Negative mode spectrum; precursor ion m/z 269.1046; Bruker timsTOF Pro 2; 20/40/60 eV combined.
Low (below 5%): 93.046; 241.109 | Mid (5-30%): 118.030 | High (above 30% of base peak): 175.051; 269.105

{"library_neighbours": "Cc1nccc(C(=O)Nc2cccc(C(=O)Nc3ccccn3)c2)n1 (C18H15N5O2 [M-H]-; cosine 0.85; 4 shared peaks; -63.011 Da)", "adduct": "[M-H]-", "formula": "C14H14N4O2", "fragments": "175.051 C9H7N2O2-; 118.030 C7H4NO-; 93.046 C5H5N2-", "smiles": "CNC(=O)c1cccc(NC(=O)c2ccnc(C)n2)c1"}
